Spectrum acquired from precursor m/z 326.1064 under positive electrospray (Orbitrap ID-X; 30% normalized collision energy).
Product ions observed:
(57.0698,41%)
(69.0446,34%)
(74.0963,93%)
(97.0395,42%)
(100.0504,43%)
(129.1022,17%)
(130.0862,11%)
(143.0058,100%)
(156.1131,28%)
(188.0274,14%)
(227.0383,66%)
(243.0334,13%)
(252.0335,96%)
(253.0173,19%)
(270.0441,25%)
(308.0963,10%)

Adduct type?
[M+H]+
Neutral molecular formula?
C15H17ClFN3O2
Structure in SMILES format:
CCCCNC(=O)Cc1noc(Cc2ccc(F)cc2Cl)n1
